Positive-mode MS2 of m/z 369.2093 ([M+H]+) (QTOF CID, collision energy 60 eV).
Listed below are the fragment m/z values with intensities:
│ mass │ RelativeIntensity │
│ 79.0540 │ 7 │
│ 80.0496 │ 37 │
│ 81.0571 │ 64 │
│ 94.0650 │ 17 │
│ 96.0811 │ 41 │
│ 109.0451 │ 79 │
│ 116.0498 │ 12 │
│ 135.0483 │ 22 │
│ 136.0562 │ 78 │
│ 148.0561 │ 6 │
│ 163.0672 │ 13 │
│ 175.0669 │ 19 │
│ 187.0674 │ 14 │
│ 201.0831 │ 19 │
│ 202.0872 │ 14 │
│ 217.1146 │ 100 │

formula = C21H25FN4O
smiles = C#CCCN(C)CC(=O)N1CC(C)(C)C1c1nccn1-c1ccc(F)cc1
